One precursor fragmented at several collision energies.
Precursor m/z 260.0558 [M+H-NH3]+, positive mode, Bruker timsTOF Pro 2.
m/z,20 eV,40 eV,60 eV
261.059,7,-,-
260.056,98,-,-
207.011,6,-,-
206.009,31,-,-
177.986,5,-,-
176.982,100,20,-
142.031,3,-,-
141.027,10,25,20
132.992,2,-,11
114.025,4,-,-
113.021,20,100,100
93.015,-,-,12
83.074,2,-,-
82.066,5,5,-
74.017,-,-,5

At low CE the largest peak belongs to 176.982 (C6H3F2O2S+); by high CE, 113.021 (C6H3F2+) is largest.
FORMULA	C11H14F2N2O2S
SMILES	NC1CCCN(S(=O)(=O)c2ccc(F)c(F)c2)C1
